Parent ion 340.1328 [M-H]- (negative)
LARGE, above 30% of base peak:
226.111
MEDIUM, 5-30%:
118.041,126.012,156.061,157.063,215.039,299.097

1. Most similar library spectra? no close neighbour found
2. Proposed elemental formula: C16H19N7S
3. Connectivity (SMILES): C1CC1n1c(Sc2ncnc3[nH]ccc23)nnc1C1CCNCC1
4. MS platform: Bruker timsTOF Pro 2
5. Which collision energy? 60 eV
6. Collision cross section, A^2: 190.0
